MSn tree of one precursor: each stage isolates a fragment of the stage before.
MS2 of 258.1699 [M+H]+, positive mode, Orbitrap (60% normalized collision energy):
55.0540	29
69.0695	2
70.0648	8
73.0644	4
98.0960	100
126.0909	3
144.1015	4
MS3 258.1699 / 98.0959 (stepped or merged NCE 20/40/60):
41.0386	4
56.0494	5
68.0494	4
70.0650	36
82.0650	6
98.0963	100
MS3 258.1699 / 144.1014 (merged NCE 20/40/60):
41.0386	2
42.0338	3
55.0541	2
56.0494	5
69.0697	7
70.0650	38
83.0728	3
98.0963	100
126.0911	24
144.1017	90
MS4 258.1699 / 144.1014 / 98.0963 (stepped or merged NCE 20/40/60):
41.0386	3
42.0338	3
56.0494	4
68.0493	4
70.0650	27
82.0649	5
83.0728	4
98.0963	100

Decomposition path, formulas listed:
C13H24NO4+, minus C7H12O4 gives C6H12N+
C13H24NO4+, minus C6H10O2 gives C7H14NO2+, minus CH2O2 gives C6H12N+
- Predicted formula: C13H23NO4
- Candidate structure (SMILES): COC(C)CCC(=O)N1CCCC(C)(C(=O)O)C1
